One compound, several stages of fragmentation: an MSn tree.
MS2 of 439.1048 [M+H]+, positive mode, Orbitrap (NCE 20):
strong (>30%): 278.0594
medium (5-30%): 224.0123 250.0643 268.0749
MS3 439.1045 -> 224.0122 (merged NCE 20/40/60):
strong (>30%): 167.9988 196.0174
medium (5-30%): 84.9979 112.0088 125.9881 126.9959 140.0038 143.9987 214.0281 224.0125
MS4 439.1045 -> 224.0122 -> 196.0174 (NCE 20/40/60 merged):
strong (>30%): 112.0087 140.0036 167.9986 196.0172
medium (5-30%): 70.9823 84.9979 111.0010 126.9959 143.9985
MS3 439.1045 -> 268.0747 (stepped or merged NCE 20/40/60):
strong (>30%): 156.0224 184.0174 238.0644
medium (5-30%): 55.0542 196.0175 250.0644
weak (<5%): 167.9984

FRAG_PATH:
C19H18F3N4O3S+ -(C11H12F3N)-> C8H6N3O3S+ -(CO)-> C7H6N3O2S+
Molecular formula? C19H17F3N4O3S. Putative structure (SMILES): O=C(Cn1ncc2c(c1=O)N(CC1CC1)C(=O)CS2)Nc1ccccc1C(F)(F)F.
